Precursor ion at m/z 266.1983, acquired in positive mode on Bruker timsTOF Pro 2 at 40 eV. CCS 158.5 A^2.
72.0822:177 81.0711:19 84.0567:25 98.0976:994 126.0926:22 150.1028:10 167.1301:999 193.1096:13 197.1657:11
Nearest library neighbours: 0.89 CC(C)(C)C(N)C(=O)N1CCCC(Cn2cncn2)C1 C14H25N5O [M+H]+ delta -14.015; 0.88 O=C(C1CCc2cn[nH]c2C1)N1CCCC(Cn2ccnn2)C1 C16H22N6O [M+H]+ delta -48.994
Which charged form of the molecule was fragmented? [M+H]+
Which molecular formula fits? C13H23N5O
MS2 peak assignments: 167.1301 C8H15N4+, 98.0976 C6H12N+, 72.0822 C4H10N+
What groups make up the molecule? amide, primary amine, piperidine
Structure, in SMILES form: C1CC(Cn2cncn2)CN(C(=O)C(N)C(C)C)C1
